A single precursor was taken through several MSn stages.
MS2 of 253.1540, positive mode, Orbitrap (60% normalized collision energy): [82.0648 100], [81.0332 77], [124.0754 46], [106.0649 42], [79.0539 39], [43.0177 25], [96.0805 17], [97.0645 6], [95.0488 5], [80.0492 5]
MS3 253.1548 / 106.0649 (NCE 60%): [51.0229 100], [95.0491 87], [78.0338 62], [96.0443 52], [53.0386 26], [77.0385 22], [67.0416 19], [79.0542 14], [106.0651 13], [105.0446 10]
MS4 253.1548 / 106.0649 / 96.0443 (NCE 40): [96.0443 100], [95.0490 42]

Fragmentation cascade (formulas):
C13H21N2O3+, minus C6H13NO3 gives C7H8N+
{"adduct": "[M+H]+", "formula": "C13H20N2O3", "name": "N-[2-(5-methylfuran-2-yl)-2-(morpholin-4-yl)ethyl]acetamide", "smiles": "CC(=O)NCC(c1ccc(C)o1)N1CCOCC1"}
